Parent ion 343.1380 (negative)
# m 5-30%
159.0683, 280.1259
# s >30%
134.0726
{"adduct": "[M-H]-", "neutral_mass": "344.1449", "formula": "C18H18F2N4O", "rdbe": "11", "smiles": "O=C(Nc1ccc(C2CC2)nn1)NC1(c2c(F)cccc2F)CCC1", "instrument": "Bruker timsTOF Pro 2", "collision_energy": "stepped 20/40/60 eV", "ccs": "199.0"}
